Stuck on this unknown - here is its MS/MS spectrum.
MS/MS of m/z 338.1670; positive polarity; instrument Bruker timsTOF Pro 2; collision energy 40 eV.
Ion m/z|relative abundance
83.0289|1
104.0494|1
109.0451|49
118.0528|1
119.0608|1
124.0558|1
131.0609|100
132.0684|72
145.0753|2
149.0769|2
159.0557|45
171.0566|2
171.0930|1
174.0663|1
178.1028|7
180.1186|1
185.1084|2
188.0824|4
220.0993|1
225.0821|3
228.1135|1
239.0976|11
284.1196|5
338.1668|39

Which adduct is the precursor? [M+H]+
Determine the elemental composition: C20H20FN3O
Translate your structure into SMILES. O=C(Cc1c[nH]c2ncccc12)N(Cc1ccc(F)cc1)CC1CC1
